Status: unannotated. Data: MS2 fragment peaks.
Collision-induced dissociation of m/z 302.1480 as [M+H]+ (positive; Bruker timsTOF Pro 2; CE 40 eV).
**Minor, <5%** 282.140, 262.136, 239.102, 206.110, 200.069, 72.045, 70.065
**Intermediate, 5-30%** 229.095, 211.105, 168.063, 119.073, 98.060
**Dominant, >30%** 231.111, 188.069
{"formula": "C14H18F3N3O", "smiles": "CC(N)C(=O)N1CCN(c2ccc(C(F)(F)F)cc2)CC1"}
